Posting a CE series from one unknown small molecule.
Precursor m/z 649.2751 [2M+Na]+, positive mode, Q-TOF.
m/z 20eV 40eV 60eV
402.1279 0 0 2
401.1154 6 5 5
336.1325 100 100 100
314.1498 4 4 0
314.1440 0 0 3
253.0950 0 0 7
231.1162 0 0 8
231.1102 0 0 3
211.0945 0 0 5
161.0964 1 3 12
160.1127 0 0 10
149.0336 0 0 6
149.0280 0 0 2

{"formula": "C17H19N3O3", "smiles": "n1oc(C)cc1C(=O)NC1CCCN(c2ccc(C)cc2)C1=O"}
